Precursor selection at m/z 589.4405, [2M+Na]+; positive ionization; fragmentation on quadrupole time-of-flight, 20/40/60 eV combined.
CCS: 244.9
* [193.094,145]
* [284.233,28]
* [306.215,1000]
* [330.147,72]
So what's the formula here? C15H29N3O2
Tentative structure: CC1CCN(C(=O)NCCNC(=O)C(C)(C)C)CC1C
